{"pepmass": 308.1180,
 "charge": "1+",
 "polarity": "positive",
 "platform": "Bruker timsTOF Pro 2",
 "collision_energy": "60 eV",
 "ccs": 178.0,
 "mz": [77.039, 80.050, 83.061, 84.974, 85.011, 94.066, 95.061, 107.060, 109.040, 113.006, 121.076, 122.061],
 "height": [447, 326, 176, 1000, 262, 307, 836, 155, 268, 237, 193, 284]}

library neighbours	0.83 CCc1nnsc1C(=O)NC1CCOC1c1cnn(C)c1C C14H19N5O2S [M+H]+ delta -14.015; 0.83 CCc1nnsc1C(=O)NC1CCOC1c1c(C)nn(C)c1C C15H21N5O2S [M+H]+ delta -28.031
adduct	[M+H]+
candidate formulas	C13H17N5O2S (+1.4 ppm), C8H20F3N5S2 (-1.6 ppm), C10H21ClF3N3S (+3.4 ppm), C7H20Cl2FN7O (+5.5 ppm), C12H22Cl2F3N (+8.4 ppm); 40 CHNOPSFCl formulas within 10 ppm
formula	C13H17N5O2S
fragments	122.061 C7H8NO+; 121.076 C7H9N2+; 109.040 C5H5N2O+; 107.060 C6H7N2+; 95.061 C5H7N2+; 83.061 C4H7N2+; 80.050 C5H6N+
smiles	CCc1nnsc1C(=O)NC1CCOC1c1cnn(C)c1
name	4-ethyl-N-[(2R,3S)-2-(1-methyl-1H-pyrazol-4-yl)oxolan-3-yl]-1,2,3-thiadiazole-5-carboxamide
